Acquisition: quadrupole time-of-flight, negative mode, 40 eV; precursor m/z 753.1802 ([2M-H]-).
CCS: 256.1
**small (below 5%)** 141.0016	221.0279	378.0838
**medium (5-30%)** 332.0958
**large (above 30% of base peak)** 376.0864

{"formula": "C18H19NO6S", "smiles": "O=C(O)C1CCCN(C(=O)c2occc2CS(=O)(=O)c2ccccc2)C1"}
